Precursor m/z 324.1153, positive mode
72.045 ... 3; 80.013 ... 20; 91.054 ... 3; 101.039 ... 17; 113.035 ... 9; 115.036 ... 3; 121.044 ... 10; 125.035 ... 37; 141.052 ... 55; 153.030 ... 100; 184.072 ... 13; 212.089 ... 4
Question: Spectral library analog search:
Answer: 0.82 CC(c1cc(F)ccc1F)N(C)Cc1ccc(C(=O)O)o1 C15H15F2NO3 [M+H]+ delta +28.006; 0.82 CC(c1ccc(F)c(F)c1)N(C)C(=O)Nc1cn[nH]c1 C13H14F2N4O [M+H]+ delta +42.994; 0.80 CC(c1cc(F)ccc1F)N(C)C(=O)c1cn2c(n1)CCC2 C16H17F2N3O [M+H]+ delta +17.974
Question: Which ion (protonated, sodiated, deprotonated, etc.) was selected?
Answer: [M+H]+
Question: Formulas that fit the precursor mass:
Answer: C15H15F2N3O3 (-0.4 ppm), C13H15ClFN7 (+5.8 ppm), C14H20ClF2NO3 (-6.0 ppm); 56 CHNOPSFCl formulas within 10 ppm
Question: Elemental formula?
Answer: C15H15F2N3O3
Question: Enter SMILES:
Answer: CN(C(=O)Cn1[nH]c(=O)ccc1=O)C(C)c1ccc(F)c(F)c1
Question: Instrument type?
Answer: Bruker timsTOF Pro 2
Question: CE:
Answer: 20/40/60 eV combined
Question: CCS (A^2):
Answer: 173.2
